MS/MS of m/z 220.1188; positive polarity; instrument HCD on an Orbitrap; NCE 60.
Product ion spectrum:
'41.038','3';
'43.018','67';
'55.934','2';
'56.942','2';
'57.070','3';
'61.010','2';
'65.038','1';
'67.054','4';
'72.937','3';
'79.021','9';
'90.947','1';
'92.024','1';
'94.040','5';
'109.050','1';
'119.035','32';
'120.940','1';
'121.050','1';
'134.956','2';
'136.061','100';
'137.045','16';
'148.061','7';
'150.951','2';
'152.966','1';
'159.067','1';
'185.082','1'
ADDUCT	[M+H]+
FORMULA	C10H13N5O
SMILES	CC(=CCNc1ncnc2nc[nH]c12)CO
NAME	trans-Zeatin
REPORTED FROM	Zea mays, Solanum lycopersicum, Arabidopsis thaliana and 11 more
